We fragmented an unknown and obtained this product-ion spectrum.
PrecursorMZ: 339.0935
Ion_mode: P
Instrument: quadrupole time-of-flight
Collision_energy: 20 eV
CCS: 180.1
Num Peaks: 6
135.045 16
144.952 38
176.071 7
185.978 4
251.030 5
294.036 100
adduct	[M+H]+
formula	C16H19ClN2O2S
rdbe	8
groups	amide, methoxy, tertiary amine, benzene ring, thiophene, aryl chloride
name	5-chloro-N-[2-(dimethylamino)-2-(4-methoxyphenyl)ethyl]thiophene-2-carboxamide
smiles	COc1ccc(C(CNC(=O)c2ccc(Cl)s2)N(C)C)cc1
